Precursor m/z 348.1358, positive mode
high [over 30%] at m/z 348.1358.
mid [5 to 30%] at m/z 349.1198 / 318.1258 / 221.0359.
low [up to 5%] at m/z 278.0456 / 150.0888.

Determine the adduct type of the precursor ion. [M+Na]+. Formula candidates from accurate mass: C15H23N3O3S (+1.7 ppm), C13H28NO4PS (-3.3 ppm), C11H22F2N5O2P (-4.1 ppm), C12H22ClF2N5O (-4.7 ppm), C9H24N7O2PS (+4.9 ppm); 20 CHNOPSFCl formulas within 5 ppm. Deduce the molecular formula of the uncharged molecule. C15H23N3O3S. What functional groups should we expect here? methoxy, urea, piperidine, thiazole. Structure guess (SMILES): COC(C)c1nc(CNC(=O)N2CCC3(CCO3)CC2)cs1. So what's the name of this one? N-{[2-(1-methoxyethyl)-1,3-thiazol-4-yl]methyl}-1-oxa-7-azaspiro[3.5]nonane-7-carboxamide. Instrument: Orbitrap ID-X. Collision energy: NCE 20.
